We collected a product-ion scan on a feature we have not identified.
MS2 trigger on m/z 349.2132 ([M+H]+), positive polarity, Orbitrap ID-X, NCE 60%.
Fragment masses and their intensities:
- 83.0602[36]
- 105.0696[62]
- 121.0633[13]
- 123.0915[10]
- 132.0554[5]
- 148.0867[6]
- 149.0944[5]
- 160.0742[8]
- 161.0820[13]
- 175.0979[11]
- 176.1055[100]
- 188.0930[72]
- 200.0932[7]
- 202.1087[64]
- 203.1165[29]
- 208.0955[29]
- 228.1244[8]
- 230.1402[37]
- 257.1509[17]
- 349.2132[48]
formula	C20H24N6
smiles	n1cnc(-n2ccnc2C)cc1N1CCN(CCc2ccccc2)CC1
